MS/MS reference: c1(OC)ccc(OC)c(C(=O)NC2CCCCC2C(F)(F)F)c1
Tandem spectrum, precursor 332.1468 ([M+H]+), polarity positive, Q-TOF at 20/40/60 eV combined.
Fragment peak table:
MAJOR [above 30% of base peak]: 165.055 | MODERATE [5-30%]: 77.039	107.013	107.049	122.037	150.032	332.147 | MINOR [below 5%]: 79.018	92.026	94.041	109.065
CCS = 170.6
